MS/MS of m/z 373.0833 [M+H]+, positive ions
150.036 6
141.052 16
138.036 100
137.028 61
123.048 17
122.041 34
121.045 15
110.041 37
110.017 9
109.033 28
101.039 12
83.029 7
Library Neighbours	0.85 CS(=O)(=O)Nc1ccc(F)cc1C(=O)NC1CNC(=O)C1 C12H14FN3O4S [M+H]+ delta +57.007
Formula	C16H15F3N2O3S
Smiles	CS(=O)(=O)Nc1ccc(F)cc1C(=O)NCCc1cc(F)ccc1F
Instrument	Bruker timsTOF Pro 2
Collision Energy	60 eV
Ccs	177.0
